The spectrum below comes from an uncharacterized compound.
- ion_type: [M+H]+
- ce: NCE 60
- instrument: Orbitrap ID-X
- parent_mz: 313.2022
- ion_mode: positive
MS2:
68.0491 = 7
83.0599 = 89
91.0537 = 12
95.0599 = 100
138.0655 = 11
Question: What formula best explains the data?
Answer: C18H24N4O
Question: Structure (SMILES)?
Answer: Cc1[nH]ncc1CNC(=O)NC1CCC(c2ccccc2)CC1
Question: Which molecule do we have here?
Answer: 3-[(3-methyl-1H-pyrazol-4-yl)methyl]-1-(4-phenylcyclohexyl)urea
